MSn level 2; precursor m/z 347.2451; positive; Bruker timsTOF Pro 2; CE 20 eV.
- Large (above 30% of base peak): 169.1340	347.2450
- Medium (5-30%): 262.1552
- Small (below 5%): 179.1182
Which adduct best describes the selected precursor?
[M+H]+
Which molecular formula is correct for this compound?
C19H30N4O2
Which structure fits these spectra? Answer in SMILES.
CC(CN1CCCCC1)NC(=O)N1CCN(c2cccc(O)c2)CC1
